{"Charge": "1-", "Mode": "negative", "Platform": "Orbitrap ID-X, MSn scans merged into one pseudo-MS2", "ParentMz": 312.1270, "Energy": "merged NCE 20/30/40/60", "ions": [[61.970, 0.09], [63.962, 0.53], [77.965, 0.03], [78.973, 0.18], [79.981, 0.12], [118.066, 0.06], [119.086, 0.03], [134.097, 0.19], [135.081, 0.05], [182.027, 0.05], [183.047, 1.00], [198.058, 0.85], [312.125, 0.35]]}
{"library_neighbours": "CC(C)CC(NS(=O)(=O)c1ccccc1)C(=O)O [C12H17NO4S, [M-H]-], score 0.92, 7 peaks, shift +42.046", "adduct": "[M-H]-", "formula": "C15H23NO4S", "precursor_ion": "C15H22NO4S-", "smiles": "CCCCC(NS(=O)(=O)c1ccc(C(C)C)cc1)C(=O)O"}
